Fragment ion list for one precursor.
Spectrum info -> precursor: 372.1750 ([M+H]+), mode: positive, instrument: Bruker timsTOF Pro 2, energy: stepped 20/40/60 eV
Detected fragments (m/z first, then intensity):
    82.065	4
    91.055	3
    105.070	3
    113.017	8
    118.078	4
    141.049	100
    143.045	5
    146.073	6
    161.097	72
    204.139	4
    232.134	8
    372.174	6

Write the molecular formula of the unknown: C20H25N3O2S
Substructures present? amide, benzene ring, thiazole
What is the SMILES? CC(NC(=O)c1ccc(C(C)(C)C)cc1)C(=O)Nc1nc(C2CC2)cs1
Assigned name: 2-[(4-tert-butylphenyl)formamido]-N-(4-cyclopropyl-1,3-thiazol-2-yl)propanamide
